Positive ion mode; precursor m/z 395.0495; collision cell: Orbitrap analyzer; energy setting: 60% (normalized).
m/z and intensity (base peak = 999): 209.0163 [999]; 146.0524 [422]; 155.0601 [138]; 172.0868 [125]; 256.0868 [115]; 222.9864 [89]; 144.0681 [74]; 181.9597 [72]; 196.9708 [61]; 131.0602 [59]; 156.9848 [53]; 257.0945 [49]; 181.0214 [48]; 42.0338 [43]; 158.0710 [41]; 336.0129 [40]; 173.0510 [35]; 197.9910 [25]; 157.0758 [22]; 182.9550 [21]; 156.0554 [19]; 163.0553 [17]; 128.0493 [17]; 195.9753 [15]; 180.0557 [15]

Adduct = [M+H]+
Neutral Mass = 394.0429
Fragments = 256.0868 C17H10N3+; 222.9864 C9H8BrN2+; 172.0868 C10H10N3+; 155.0601 C10H7N2+; 144.0681 C9H8N2+
Formula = C19H15BrN4O
Rdbe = 14
Groups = amide, benzene ring, aryl bromide
Smiles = CC(=O)N1N=C(c2ccc(Br)cc2)CC1c1ccc2nccnc2c1
